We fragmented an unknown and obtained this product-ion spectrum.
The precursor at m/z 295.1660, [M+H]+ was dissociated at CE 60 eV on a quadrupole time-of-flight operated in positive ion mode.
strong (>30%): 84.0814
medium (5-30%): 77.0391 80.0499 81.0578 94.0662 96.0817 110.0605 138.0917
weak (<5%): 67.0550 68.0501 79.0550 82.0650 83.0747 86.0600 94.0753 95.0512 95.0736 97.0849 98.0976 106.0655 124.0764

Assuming [M+H]+, subtracting the adduct gives 295.1660 - 1.0073 = 294.1587 Da for the neutral.
formula_candidates=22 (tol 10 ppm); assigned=C15H22N2O4; error=+2.6 ppm; rdbe=6
Assigned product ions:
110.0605 C6H8NO+, loss of C9H15NO3
96.0817 C6H10N+, loss of C9H13NO4
84.0814 C5H10N+, loss of C10H13NO4
81.0578 C5H7N+, loss of C10H16NO4
80.0499 C5H6N+, loss of C10H17NO4
The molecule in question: 1-[3-(3,5-dimethyl-1,2-oxazol-4-yl)-2-methylpropanamido]cyclopentane-1-carboxylic acid (C15H22N2O4), SMILES Cc1noc(C)c1CC(C)C(=O)NC1(C(=O)O)CCCC1.
